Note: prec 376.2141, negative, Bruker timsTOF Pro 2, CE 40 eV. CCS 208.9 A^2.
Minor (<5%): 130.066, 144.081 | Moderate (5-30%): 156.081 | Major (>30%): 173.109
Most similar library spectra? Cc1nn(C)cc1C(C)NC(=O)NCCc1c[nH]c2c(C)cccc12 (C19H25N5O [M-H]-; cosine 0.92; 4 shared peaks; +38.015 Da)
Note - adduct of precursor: [M-H]-
Formula: C22H27N5O
Precursor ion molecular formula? C22H26N5O-
What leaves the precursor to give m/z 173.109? C11H13N3O
Index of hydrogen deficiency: 12
Give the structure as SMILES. Cc1cccc2[nH]cc(CCNC(=O)NC3CCN(c4ccccn4)CC3)c12
